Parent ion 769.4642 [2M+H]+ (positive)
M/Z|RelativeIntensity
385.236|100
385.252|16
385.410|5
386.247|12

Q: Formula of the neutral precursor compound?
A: C20H28N6O2
Q: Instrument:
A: Bruker timsTOF Pro 2
Q: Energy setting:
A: 20 eV
Q: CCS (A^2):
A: 283.2
